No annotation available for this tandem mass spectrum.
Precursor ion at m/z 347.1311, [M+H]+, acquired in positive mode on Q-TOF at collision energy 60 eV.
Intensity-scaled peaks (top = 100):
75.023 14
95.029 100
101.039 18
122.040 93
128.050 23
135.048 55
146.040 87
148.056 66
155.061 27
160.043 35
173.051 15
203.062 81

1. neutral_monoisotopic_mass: 346.1230
2. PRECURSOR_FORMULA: C20H16FN4O+
3. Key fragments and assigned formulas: 203.062 C11H8FN2O+, 160.043 C9H5FN2+, 155.061 C10H7N2+, 146.040 C9H5FN+, 95.029 C6H4F+
4. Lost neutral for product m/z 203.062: C9H8N2
5. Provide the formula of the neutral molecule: C20H15FN4O
6. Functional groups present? amide; nitrile; benzene ring; pyrazole; aryl fluoride
7. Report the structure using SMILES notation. Cc1cn(-c2ccc(F)cc2)nc1C(=O)N1CCc2ccc(C#N)cc21
